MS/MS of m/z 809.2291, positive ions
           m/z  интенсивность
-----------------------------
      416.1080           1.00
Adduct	[2M+Na]+
Formula	C18H23N3O3S2
Precursor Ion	C36H46N6NaO6S4+
Instrument	Bruker timsTOF Pro 2
Collision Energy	40 eV
Ccs	283.9
